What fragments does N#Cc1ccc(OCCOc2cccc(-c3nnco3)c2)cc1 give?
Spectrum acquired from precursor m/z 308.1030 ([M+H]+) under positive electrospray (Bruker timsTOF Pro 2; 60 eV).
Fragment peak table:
166.066: 28
140.051: 40
139.055: 33
134.048: 38
128.050: 17
121.029: 23
119.050: 26
118.066: 17
116.050: 36
102.034: 67
93.034: 43
92.026: 46
91.055: 100
65.039: 17
